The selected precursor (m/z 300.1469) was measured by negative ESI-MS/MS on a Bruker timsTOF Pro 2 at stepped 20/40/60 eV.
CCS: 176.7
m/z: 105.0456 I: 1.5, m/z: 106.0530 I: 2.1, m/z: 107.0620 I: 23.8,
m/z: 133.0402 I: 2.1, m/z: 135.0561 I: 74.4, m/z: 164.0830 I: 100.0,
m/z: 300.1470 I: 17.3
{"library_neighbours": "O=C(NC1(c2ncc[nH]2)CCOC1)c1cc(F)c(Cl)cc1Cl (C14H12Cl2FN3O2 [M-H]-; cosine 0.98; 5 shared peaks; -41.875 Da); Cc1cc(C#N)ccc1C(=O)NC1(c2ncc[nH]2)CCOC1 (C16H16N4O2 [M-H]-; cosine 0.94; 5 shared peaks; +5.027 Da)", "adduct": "[M-H]-", "neutral_mass": "301.1539", "formula": "C15H19N5O2", "fragments": "164.0830 C8H10N3O-, 135.0561 C7H7N2O-, 107.0620 C6H7N2-", "smiles": "Cn1nc(C(=O)NC2(c3ncc[nH]3)CCOC2)cc1C1CC1", "name": "5-cyclopropyl-N-[3-(1H-imidazol-2-yl)oxolan-3-yl]-1-methyl-1H-pyrazole-3-carboxamide"}
